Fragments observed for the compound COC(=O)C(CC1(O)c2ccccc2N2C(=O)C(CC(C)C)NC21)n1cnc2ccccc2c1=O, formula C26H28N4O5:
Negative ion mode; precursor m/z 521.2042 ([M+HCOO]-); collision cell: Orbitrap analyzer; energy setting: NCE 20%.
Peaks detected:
intense [over 30%] at m/z 342.1435.
moderate [5 to 30%] at m/z 44.9978 [CHO2-] 132.0451 [C8H6NO-] 145.0406 [C8H5N2O-] 310.1180.
faint [up to 5%] at m/z 297.1226 330.1439.
